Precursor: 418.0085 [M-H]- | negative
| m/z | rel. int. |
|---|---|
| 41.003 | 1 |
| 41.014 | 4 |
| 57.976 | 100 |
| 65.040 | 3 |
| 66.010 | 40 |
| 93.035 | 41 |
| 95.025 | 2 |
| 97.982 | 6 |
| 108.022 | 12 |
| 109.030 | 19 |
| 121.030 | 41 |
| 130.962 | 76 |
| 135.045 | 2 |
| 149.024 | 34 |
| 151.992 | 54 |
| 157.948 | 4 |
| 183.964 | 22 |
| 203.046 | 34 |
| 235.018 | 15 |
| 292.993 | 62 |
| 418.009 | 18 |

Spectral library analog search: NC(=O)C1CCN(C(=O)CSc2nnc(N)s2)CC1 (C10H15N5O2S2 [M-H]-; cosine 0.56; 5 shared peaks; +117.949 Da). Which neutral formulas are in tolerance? C18H14ClN3O3S2 (-1.8 ppm), C17H8F6NO3P (+2.8 ppm), C21H8Cl2FN5 (+4.1 ppm); 131 CHNOPSFCl formulas within 5 ppm. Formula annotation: C18H14ClN3O3S2. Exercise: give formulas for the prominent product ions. 183.964 C5H2N3OS2-, 151.992 C5H2N3OS-, 149.024 C8H5O3-, 130.962 C2HN3S2-, 121.030 C7H5O2-, 109.030 C6H5O2-, 97.982 C2N3S-, 93.035 C6H5O-. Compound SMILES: O=C(Nc1nnc(SCc2ccccc2Cl)s1)C1COc2ccccc2O1. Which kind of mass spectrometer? Orbitrap ID-X, MSn scans merged into one pseudo-MS2. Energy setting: stepped or merged NCE 20/30/40/60.
